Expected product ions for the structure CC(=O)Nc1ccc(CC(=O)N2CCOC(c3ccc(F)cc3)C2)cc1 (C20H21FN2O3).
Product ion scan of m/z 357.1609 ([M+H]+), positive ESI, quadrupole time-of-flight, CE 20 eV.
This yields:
peakList = [(106.066, 11), (148.076, 52, "C9H10NO+"), (164.088, 9, "C10H11FN+"), (182.098, 100, "C10H13FNO+"), (220.097, 10, "C12H14NO3+"), (339.151, 5, "C20H20FN2O2+"), (357.162, 80, "C20H22FN2O3+")]
